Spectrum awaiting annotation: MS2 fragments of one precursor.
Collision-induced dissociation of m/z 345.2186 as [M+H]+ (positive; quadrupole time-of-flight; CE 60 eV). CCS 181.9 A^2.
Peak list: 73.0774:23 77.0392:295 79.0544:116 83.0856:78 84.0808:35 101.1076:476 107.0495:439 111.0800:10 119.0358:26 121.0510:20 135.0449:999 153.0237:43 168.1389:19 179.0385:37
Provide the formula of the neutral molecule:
C20H28N2O3
Known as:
2-cyclopentyl-1-[4-(2-hydroxy-5-methylbenzoyl)-1,4-diazepan-1-yl]ethan-1-one
Structure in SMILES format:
Cc1ccc(O)c(C(=O)N2CCCN(C(=O)CC3CCCC3)CC2)c1
